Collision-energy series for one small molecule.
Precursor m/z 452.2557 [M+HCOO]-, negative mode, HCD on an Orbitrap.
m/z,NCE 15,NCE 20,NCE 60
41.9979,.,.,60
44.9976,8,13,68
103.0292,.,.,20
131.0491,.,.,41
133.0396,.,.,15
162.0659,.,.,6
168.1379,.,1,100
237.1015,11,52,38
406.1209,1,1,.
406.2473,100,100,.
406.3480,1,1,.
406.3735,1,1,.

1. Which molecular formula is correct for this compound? C25H33N3O2
2. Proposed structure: CC(C)C1CCC(C(=O)NC(Cc2ccccc2)C(=O)NCc2cccnc2)CC1
3. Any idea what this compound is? trans-N-[(2R)-1-oxo-3-phenyl-1-(pyridin-3-ylmethylamino)propan-2-yl]-4-propan-2-ylcyclohexane-1-carboxamide
